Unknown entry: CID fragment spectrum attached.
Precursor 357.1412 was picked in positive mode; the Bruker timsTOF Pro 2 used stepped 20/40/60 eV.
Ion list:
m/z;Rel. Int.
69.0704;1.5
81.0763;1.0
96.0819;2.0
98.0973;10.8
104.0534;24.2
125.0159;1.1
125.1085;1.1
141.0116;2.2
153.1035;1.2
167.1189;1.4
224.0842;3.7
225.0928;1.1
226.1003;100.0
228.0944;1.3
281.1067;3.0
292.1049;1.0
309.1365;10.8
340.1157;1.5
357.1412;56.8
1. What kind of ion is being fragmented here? [M+H]+
2. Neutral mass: 356.1325
3. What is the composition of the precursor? C17H26ClN2O2S+
4. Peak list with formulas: 309.1365 C16H22ClN2O2+, 226.1003 C12H17ClNO+, 104.0534 C4H10NS+
5. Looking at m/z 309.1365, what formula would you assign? C16H22ClN2O2+
6. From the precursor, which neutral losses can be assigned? CH4S (methanethiol) to 309.1365
7. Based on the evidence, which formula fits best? C17H25ClN2O2S
8. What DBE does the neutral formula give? 6
9. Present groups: amide, primary amine, thioether, benzene ring, piperidine, aryl chloride
10. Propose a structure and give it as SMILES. CSCCC(N)C(=O)N1CCCC(COc2ccccc2Cl)C1
